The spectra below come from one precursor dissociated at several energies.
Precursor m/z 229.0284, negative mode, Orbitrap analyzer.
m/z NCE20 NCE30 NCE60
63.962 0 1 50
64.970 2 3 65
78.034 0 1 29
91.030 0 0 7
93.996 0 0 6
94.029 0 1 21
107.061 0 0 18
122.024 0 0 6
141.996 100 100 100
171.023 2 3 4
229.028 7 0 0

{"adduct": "[M-H]-", "formula": "C8H10N2O4S", "smiles": "CN(CC(=O)O)S(=O)(=O)c1cccnc1"}
